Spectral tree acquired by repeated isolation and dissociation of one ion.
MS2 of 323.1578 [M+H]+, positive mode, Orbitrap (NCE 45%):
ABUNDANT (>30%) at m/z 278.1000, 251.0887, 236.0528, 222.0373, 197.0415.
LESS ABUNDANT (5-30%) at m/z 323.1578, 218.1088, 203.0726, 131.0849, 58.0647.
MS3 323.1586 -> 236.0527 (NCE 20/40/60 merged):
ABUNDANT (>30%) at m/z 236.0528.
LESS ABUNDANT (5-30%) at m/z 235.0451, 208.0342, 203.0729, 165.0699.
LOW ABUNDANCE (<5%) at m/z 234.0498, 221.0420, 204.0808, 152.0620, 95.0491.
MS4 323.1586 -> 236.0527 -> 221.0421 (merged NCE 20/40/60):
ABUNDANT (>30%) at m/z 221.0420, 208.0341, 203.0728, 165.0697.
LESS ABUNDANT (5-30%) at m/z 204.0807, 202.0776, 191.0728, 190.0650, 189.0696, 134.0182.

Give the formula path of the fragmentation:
C20H23N2S+ -(C5H13N)-> C15H10NS+ -(HN)-> C15H9S+
Molecular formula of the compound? C20H22N2S. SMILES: CN(C)CCCC1c2ccccc2Sc2ccccc2C1C#N.
